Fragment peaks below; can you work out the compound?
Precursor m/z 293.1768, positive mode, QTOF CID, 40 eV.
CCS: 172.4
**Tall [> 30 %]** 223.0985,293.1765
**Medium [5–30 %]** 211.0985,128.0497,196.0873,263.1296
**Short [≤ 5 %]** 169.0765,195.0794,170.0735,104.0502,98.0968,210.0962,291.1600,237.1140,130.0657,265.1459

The [M+H]+ assignment implies a neutral mass of 293.1768 - 1.0073 = 292.1695 Da.
The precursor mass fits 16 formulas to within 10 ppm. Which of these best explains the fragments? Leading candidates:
C18H20N4 +2.5 ppm, 97%
C14H25FO5 +3.2 ppm, 74%
C8H18F2N10 +3.9 ppm, 93%
C10H24N6O2S +4.7 ppm, 84%
Most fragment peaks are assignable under C18H20N4, so it is kept (+2.5 ppm, RDBE 11).
Major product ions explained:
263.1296 C16H15N4+, loss of C2H6
223.0985 C13H11N4+, loss of C5H10
211.0985 C12H11N4+, loss of C6H10
196.0873 C12H10N3+, loss of C6H11N
195.0794 C12H9N3+, loss of C6H12N
The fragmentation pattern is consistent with CCC1CCN(c2cc(-c3ccccc3)nc3ccnn23)C1, formula C18H20N4.
Stereochemical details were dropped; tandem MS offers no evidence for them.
